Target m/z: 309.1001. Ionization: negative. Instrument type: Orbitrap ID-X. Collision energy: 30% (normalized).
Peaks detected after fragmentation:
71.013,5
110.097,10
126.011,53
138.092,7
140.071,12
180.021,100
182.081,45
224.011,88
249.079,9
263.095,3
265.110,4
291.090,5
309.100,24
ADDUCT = [M-H]-
CANDIDATE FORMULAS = C14H19N2O4P (-2.8 ppm), C14H16F2N4S (+3.2 ppm), C15H19ClN2O3 (-3.4 ppm), C13H18ClF3N2O (+4.5 ppm), C10H16F2N4O5 (-4.8 ppm); 22 CHNOPSFCl formulas within 5 ppm
FORMULA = C15H19ClN2O3
FRAGMENTS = 249.079 C13H14ClN2O-; 224.011 C10H7ClNO3-; 182.081 C9H12NO3-; 180.021 C9H7ClNO-; 140.071 C7H10NO2-; 138.092 C8H12NO-; 126.011 C6H5ClN-; 110.097 C7H12N-
RDBE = 7
SMILES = O=C(CC(NC1CCCC1)C(=O)O)Nc1cccc(Cl)c1
